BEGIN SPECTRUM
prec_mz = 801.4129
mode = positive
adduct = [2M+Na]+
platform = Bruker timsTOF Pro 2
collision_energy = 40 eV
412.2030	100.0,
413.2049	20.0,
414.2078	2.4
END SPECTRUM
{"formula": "C21H28FN3O3"}
